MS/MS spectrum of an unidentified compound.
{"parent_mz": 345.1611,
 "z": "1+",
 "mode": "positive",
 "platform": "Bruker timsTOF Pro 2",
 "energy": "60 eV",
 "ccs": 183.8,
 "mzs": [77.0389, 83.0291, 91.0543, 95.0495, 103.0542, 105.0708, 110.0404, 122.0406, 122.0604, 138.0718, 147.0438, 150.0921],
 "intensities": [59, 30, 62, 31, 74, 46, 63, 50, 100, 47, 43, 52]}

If [M+H]+ is correct, the neutral compound is 345.1611 - 1.0073 = 344.1538 Da.
Taking C19H21FN2O3 from the 62 candidates at 10 ppm (+0.6 ppm error, RDBE 10).
So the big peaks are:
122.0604 C7H8NO+, loss of C12H14FNO2
110.0404 C6H5FN+, loss of C13H17NO3
103.0542 C8H7+, loss of C11H15FN2O3
91.0543 C7H7+, loss of C12H15FN2O3; benzyl/tropylium
77.0389 C6H5+, loss of C13H17FN2O3; phenyl
Fragment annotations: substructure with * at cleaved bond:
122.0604 *C(=O)Nc1ccccc1*
110.0404 *Nc1ccccc1F
Final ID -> c1cccc(NC(=O)CC(NC(C)=O)c2ccccc2OCC)c1F | C19H21FN2O3
